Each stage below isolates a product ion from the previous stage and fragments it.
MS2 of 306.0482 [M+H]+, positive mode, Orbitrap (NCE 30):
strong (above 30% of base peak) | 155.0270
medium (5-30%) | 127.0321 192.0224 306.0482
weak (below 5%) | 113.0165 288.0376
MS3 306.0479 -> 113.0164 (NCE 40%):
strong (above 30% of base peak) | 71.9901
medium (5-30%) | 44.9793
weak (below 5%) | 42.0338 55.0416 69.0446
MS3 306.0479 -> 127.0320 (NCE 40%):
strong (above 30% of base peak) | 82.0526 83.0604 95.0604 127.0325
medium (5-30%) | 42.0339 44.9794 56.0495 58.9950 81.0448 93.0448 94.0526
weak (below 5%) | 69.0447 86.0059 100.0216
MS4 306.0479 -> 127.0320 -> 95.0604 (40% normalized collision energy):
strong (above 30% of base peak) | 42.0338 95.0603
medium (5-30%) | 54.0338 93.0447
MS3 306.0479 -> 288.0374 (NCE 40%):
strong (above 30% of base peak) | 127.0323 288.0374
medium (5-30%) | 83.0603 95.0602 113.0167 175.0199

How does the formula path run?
C12H12N5OS2+ -(C8H7N3OS)-> C4H5N2S+
C12H12N5OS2+ -(C7H5N3OS)-> C5H7N2S+ -(S)-> C5H7N2+
C12H12N5OS2+ -(H2O)-> C12H10N5S2+
FORMULA: C12H11N5OS2
SMILES: Cn1ccnc1SCC(=O)Nc1cccc2nsnc12
